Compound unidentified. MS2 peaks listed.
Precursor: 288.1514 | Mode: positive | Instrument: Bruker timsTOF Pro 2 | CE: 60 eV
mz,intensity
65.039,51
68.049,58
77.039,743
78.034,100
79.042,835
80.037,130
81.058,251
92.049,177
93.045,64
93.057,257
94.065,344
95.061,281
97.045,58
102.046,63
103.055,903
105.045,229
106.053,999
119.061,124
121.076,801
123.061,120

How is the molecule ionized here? [M+H]+. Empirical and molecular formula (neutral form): C16H18FN3O. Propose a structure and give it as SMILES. CN(C)c1ccnc(C(=O)NCCc2ccc(F)cc2)c1. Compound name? 4-(dimethylamino)-N-[2-(4-fluorophenyl)ethyl]pyridine-2-carboxamide.
